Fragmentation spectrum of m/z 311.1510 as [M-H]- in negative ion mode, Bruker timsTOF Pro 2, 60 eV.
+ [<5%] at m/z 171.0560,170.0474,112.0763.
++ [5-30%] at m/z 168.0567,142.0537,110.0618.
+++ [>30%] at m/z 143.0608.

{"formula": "C17H20N4O2", "smiles": "[nH]1cc(C(=O)NCC2(C(N)=O)CCCC2)nc1-c1ccccc1"}
